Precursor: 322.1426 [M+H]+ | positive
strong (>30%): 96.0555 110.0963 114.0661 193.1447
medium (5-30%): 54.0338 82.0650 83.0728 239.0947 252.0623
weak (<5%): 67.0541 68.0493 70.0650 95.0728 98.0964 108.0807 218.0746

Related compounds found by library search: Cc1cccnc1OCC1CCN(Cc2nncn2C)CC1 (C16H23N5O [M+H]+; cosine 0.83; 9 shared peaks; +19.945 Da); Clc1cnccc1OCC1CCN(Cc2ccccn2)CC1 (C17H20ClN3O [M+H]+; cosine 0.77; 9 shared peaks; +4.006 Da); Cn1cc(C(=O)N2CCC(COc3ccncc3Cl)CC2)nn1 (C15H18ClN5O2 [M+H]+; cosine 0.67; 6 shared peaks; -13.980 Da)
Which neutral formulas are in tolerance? C14H20N5O2P (-0.4 ppm), C15H20ClN5O (-1.0 ppm), C8H19F4N7S (-1.7 ppm), C11H21FN5O3P (-4.0 ppm); 21 CHNOPSFCl formulas within 5 ppm
Which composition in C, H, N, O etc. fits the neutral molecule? C15H20ClN5O
What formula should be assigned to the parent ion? C15H21ClN5O+
Determine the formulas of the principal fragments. 193.1447 C10H17N4+; 110.0963 C7H12N+; 96.0555 C4H6N3+
Which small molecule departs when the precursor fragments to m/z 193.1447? C5H4ClNO
Any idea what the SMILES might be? C1CN(Cc2ncnn2C)CCC1COc1ccncc1Cl
Which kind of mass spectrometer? Orbitrap ID-X
Energy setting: 60% (normalized)
